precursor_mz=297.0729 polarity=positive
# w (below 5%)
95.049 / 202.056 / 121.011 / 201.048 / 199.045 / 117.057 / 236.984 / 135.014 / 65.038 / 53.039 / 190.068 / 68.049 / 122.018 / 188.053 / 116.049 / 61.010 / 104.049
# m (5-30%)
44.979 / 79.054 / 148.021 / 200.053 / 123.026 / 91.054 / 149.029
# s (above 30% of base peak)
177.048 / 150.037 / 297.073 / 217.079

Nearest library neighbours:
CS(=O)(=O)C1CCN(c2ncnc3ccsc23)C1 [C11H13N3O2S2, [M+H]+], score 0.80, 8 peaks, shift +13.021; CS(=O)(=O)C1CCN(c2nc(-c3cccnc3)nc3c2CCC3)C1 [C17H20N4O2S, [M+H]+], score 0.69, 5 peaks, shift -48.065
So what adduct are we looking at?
[M+H]+
Proposed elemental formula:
C13H16N2O2S2
Main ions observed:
217.079 C12H13N2S+; 177.048 C9H9N2S+; 150.037 C8H8NS+; 148.021 C8H6NS+; 44.979 CHS+
Degree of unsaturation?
7
Groups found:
sulfone; benzene ring; pyrrolidine; thiazole
Write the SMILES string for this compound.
Cc1cccc2nc(N3CCC(S(C)(=O)=O)C3)sc12
Instrument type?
Orbitrap ID-X, MSn scans merged into one pseudo-MS2
CE:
merged NCE 20/40/45/60
